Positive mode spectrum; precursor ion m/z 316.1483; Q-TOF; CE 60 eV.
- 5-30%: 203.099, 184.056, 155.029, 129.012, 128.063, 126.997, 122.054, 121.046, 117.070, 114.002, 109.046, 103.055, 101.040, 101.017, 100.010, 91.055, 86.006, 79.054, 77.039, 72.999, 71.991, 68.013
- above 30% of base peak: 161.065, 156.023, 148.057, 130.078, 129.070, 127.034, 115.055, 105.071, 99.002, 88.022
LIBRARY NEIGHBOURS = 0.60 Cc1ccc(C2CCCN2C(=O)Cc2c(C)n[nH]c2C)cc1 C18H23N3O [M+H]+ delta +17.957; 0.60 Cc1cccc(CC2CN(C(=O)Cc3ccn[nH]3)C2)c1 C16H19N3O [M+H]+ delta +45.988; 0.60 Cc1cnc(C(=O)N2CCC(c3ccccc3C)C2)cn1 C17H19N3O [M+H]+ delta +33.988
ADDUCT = [M+H]+
NEUTRAL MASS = 315.1405
FORMULA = C17H21N3OS
GROUPS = amide, benzene ring, thiazole
SMILES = C1(Cc2ccccc2C)CN(C(=O)c2cnc(NCC)s2)C1
NAME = N-ethyl-5-{3-[(2-methylphenyl)methyl]azetidine-1-carbonyl}-1,3-thiazol-2-amine
